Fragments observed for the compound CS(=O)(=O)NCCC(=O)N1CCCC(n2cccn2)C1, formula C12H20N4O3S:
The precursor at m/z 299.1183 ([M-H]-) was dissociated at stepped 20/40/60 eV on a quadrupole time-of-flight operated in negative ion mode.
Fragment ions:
SHORT (≤ 5 %): [93.997 [CH4NO2S-]; 257.107 [C10H17N4O2S-]; 123.092 [C7H11N2-]]
MEDIUM (5–30 %): [67.030 [C3H3N2-]; 231.081 [C9H15N2O3S-]]
TALL (> 30 %): [299.118 [C12H19N4O3S-]; 192.114 [C10H14N3O-]]
CCS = 176.4
